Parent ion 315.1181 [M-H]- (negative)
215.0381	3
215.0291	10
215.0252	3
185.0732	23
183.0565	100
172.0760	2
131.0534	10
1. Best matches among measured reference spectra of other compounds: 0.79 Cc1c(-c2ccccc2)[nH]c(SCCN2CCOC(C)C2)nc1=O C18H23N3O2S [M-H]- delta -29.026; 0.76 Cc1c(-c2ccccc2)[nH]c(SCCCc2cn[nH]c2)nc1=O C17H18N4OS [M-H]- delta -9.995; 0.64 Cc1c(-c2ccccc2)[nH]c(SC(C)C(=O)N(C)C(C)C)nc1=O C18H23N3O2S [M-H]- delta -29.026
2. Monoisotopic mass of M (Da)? 316.1245
3. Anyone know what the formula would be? C17H20N2O2S
4. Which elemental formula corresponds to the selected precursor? C17H19N2O2S-
5. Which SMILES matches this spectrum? Cc1c(-c2ccccc2)[nH]c(SCC2CCCCO2)nc1=O
6. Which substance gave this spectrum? 5-methyl-2-{[(oxan-2-yl)methyl]sulfanyl}-6-phenyl-1,4-dihydropyrimidin-4-one
7. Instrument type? Bruker timsTOF Pro 2
8. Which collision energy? 60 eV
9. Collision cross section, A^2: 182.7
